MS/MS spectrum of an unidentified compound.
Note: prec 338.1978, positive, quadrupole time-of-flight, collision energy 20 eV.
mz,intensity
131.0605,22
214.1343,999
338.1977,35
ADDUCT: [M+H]+
FORMULA: C19H23N5O
SMILES: c1ccn2cc(CN3CCCCC3c3nnc(C4CCC4)o3)nc2c1
